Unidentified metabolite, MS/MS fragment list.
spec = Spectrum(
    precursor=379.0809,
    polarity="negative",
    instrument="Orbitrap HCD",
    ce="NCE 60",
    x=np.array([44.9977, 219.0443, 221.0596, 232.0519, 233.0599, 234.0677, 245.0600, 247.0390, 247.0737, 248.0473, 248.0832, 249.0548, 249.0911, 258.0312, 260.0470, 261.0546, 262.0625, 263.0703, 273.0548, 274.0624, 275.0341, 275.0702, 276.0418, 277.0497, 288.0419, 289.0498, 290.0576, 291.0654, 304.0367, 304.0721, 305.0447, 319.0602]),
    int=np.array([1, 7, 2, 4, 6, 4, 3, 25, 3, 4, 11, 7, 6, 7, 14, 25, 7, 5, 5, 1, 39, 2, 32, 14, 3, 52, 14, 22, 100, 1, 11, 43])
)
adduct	[M-H]-
formula	C21H16O7
class	Lignans, neolignans and related compounds / Arylnaphthalene lignans
smiles	COc1cc2c(O)c3c(c(-c4ccc5c(c4)OCO5)c2cc1OC)C(=O)OC3
name	Diphyllin
